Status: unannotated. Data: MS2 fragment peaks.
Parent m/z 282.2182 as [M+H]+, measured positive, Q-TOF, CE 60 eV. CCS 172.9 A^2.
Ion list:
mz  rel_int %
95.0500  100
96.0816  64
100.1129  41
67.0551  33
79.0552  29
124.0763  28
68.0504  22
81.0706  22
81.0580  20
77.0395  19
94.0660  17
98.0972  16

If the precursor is [M+H]+, then M = 282.2182 - 1.0073 = 281.2109 Da.
10 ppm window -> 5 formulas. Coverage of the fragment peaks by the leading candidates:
C8H27N9S -0.3 ppm, 14%
C15H27N3O2 +2.1 ppm, 100%
C8H24FN9O +7.6 ppm, 19%
Most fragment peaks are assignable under C15H27N3O2, so it is kept (+2.1 ppm, RDBE 4).
Candidate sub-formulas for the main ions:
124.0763 C7H10NO+, loss of C8H18N2O
100.1129 C6H14N+, loss of C9H14N2O2
96.0816 C6H10N+, loss of C9H18N2O2
95.0500 C6H7O+, loss of C9H21N3O
81.0706 C6H9+, loss of C9H19N3O2
81.0580 C5H7N+, loss of C10H21N2O2
79.0552 C6H7+, loss of C9H21N3O2
68.0504 C4H6N+, loss of C11H22N2O2
67.0551 C5H7+, loss of C10H21N3O2
So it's CNC(=O)C1CCCC1NCC(=O)N1CCCCCC1, which fits C15H27N3O2.
